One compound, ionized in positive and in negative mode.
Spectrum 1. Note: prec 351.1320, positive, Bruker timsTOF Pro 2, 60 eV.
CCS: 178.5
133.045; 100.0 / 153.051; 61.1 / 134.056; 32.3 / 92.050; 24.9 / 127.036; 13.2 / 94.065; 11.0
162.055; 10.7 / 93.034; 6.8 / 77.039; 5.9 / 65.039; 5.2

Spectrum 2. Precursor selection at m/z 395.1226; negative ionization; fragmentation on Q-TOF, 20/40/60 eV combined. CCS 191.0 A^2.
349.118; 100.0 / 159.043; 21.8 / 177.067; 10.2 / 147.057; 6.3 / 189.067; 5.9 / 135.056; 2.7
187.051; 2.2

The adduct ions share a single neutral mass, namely 350.1247 from 351.1320 as [M+H]+, 350.1244 from 395.1226 as [M+HCOO]-.
{"formula": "C18H17F3N2O2", "fragments": "from the [M+HCOO]- precursor, 349.118 C18H16F3N2O2-; 189.067 C10H9N2O2-; 177.067 C9H9N2O2-; 159.043 C8H6F3-; 147.057 C8H7N2O-", "smiles": "CC(=O)Nc1cccc(C(=O)NCCc2ccc(C(F)(F)F)cc2)c1"}
